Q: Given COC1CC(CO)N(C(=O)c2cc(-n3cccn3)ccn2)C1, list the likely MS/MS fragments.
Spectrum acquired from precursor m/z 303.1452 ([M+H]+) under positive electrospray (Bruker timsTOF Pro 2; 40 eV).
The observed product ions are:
big peaks [30-100%]: [144.056]
mid-size peaks [5-30%]: [82.066	114.092	162.067	172.051	227.094]
small peaks [0-5%]: [76.020	80.050	213.077	285.136]
